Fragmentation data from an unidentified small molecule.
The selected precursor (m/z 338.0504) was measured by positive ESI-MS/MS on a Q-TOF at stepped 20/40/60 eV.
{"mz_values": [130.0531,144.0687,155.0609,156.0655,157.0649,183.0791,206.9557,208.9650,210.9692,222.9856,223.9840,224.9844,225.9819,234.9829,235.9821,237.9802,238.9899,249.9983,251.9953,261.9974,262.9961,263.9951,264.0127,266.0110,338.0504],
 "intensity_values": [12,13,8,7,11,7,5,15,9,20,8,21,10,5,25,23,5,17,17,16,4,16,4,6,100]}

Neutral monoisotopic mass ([M+H]+): 338.0504 - 1.0073 = 337.0431 Da
Elemental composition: C14H16BrN3O2, +1.6 ppm, RDBE 8.
Assign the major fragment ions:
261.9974 C11H9BrN3+, loss of C3H8O2
249.9983 C10H9BrN3+, loss of C4H8O2
235.9821 C9H7BrN3+, loss of C5H10O2
223.9840 C8H7BrN3+, loss of C6H10O2
130.0531 C8H6N2+, loss of C6H11BrNO2
These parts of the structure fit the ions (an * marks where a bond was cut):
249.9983 *C(C)N(*)c1ncnc2ccc(Br)cc12
235.9821 *CN(*)c1ncnc2ccc(Br)cc12
223.9840 *N(*)c1ncnc2ccc(Br)cc12
130.0531 *c1ccc2ncnc(*)c2c1
Match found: C14H16BrN3O2 / CC1COC(CO)CN1c1ncnc2ccc(Br)cc12
